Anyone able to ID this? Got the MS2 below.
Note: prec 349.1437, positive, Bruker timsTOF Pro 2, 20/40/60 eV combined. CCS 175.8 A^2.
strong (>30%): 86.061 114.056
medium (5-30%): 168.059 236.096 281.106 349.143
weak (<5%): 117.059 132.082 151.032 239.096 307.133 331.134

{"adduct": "[M+H]+", "formula": "C17H21ClN4O2", "smiles": "CC(=O)N(C)CC(=O)NC(C)C(c1ccccc1Cl)n1cccn1", "name": "N-[1-(2-chlorophenyl)-1-(1H-pyrazol-1-yl)propan-2-yl]-2-(N-methylacetamido)acetamide"}
